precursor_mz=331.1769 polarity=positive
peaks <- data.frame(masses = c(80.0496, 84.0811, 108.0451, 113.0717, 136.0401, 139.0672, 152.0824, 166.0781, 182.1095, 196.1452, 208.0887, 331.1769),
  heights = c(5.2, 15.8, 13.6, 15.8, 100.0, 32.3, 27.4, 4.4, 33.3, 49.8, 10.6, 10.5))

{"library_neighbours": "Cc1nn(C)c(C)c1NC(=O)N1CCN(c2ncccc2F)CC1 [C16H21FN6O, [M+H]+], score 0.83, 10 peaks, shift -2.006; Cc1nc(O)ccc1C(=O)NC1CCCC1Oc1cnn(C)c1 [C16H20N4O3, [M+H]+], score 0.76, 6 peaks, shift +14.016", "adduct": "[M+H]+", "candidate_formulas": "C17H22N4O3 (+1.3 ppm), C16H26O7 (+5.4 ppm), C10H27FN6OS2 (+7.4 ppm), C13H28ClFN2O4 (-7.7 ppm), C14H26N4O3S (-8.9 ppm); 39 CHNOPSFCl formulas within 10 ppm", "formula": "C17H22N4O3", "groups": "amide; pyridine; pyrazole", "smiles": "CCn1cc(OC2CCCC2NC(=O)c2ccc(O)nc2C)cn1", "instrument": "Bruker timsTOF Pro 2", "collision_energy": "20/40/60 eV combined", "ccs": "181.2"}
